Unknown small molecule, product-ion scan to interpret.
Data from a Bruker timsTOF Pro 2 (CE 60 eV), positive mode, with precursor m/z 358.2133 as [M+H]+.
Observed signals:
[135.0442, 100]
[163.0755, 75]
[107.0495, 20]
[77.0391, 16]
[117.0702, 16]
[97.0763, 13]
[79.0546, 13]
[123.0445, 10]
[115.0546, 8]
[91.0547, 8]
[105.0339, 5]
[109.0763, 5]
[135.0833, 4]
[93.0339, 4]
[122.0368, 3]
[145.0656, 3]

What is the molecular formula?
C20H27N3O3
Structure, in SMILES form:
COC1CC(c2nc(C)c(C)[nH]2)N(Cc2cccc3c2OCCCO3)C1
